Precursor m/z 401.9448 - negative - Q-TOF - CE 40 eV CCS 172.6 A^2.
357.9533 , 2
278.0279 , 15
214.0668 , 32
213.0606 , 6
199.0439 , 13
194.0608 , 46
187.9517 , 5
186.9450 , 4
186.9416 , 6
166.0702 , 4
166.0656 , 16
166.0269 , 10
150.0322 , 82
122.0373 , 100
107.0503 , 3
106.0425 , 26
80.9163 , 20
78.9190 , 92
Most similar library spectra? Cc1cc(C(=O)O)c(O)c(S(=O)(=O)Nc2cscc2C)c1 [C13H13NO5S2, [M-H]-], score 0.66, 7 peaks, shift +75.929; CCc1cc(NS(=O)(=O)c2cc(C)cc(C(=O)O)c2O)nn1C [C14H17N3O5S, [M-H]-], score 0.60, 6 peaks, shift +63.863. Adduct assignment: [M-H]-. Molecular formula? C14H11BrFNO5S. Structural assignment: Cc1cc(C(=O)O)c(O)c(S(=O)(=O)Nc2ccc(F)cc2Br)c1.
